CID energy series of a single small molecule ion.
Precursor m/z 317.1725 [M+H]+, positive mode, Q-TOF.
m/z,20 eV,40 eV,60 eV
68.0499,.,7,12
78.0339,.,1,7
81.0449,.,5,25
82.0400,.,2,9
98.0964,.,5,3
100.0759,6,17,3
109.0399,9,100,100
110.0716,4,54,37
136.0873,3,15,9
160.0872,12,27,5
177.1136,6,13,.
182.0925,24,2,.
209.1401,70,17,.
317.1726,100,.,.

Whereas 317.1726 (C15H21N6O2+) is the most intense fragment under gentle conditions, 109.0399 (C5H5N2O+) prevails under harsh ones.
Main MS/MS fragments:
209.1401 C10H17N4O+; 182.0925 C8H12N3O2+; 177.1136 C9H13N4+; 160.0872 C9H10N3+; 136.0873 C7H10N3+; 110.0716 C5H8N3+; 109.0399 C5H5N2O+; 100.0759 C5H10NO+
Assigned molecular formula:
C15H20N6O2
Which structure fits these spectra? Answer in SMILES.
N1(C(=O)c2c[nH]c(C)n2)CC(OC)CC1c1nc(C2CC2)n[nH]1
